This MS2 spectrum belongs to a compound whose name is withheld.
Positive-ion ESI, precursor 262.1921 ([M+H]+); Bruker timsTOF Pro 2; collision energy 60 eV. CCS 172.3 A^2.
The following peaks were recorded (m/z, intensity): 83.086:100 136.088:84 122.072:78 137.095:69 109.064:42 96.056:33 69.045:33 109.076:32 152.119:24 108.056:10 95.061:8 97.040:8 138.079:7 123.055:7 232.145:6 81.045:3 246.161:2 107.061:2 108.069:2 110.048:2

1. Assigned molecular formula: C15H23N3O
2. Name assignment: N-(2-tert-butylpyrimidin-5-yl)-1-methylcyclopentane-1-carboxamide
3. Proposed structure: CC1(C(=O)Nc2cnc(C(C)(C)C)nc2)CCCC1
